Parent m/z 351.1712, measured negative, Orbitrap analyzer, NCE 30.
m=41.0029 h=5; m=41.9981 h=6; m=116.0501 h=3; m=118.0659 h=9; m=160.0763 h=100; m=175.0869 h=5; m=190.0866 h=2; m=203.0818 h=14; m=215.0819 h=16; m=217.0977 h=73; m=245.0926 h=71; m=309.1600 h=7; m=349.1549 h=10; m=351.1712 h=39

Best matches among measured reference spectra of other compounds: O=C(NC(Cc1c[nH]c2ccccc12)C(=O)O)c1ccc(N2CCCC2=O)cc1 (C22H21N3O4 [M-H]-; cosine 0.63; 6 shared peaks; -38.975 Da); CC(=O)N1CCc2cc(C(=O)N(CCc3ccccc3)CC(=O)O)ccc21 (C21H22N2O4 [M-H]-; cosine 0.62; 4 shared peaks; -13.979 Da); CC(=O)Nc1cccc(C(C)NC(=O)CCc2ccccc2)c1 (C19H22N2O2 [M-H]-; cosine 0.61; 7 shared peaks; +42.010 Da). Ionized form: [M-H]-. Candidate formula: C21H24N2O3. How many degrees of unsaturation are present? 11. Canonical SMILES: CC(=O)N1CCc2cc(C(=O)NCC(O)c3cc(C)cc(C)c3)ccc21.
